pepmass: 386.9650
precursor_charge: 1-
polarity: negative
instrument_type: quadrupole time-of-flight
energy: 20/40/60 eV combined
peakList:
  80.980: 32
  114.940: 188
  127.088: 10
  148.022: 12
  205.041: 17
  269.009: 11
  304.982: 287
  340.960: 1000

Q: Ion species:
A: [M+HCOO]-
Q: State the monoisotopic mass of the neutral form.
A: 341.9666
Q: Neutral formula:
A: C10H12Cl2N2O3S2
Q: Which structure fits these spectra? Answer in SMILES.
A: CNC(=O)C1CCN(S(=O)(=O)c2cc(Cl)sc2Cl)C1
